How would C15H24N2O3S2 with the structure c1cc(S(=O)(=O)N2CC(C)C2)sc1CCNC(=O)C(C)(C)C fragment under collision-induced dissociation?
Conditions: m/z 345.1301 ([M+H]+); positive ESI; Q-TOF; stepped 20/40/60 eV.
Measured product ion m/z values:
mass/charge	Intensity	label
93.0578	11	C6H7N+
97.0113	12	C5H5S+
109.0112	9	C6H5S+
111.0267	7	C6H7S+
125.0063	10
126.0379	16	C6H8NS+
138.0380	21	C7H8NS+
180.0847	36	C10H14NS+
210.0954	100	C11H16NOS+
244.0467	11	C10H14NO2S2+
261.0730	45	C10H17N2O2S2+
345.1306	63	C15H25N2O3S2+
Ion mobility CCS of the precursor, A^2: 170.8
